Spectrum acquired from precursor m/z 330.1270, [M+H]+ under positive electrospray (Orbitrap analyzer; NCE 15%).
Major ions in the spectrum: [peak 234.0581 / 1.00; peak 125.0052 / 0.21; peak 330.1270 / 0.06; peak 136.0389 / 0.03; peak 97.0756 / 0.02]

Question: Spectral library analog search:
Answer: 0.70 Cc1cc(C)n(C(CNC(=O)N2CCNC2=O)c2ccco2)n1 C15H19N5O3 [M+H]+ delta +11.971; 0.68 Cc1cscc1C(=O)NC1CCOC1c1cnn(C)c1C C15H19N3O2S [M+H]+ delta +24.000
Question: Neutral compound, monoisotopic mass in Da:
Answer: 329.1198
Question: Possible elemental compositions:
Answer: C17H19N3O2S (-0.2 ppm), C12H22F2NO5P (-2.0 ppm), C11H22Cl2FN5O (+3.6 ppm), C19H20ClNO2 (+4.5 ppm); 26 CHNOPSFCl formulas within 5 ppm
Question: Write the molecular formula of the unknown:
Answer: C17H19N3O2S
Question: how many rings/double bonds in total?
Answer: 10
Question: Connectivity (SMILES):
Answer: Cc1csc(C(=O)NCC(c2ccco2)n2nc(C)cc2C)c1
